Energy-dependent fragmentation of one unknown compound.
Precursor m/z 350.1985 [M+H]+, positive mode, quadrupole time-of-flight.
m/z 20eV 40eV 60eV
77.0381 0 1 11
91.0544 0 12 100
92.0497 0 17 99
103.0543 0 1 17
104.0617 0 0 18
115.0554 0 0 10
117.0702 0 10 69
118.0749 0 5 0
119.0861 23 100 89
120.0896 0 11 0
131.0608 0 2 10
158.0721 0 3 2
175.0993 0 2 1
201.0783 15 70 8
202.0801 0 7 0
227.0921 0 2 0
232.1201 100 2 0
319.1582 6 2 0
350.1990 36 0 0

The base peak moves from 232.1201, C11H14N5O+, at the lowest energy to 91.0544, C7H7+, at the highest.
fragments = 232.1201 C11H14N5O+, 201.0783 C10H9N4O+, 119.0861 C9H11+, 117.0702 C9H9+, 115.0554 C9H7+, 104.0617 C8H8+, 103.0543 C8H7+, 92.0497 C6H6N+
formula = C20H23N5O
smiles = Cc1ccc(C(C)N(C)C(=O)Nc2ccn(Cc3ccccn3)n2)cc1
